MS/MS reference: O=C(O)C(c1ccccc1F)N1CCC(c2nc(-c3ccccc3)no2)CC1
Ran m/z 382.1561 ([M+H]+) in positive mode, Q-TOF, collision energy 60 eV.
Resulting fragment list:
m/z;I;ion
77.0391;32;C6H5+
80.0499;4;C5H6N+
82.0655;12;C5H8N+
84.0814;10;C5H10N+
94.0657;7;C6H8N+
95.0296;5;C6H4F+
97.0452;100;C6H6F+
105.0339;6;C7H5O+
109.0453;14;C7H6F+
112.0761;8;C6H10NO+
125.0401;58;C7H6FO+
133.0286;4;C8H5O2+
136.0563;3;C8H7FN+
145.0402;4;
153.0348;4;C8H6FO2+
190.1032;7;C12H13FN+
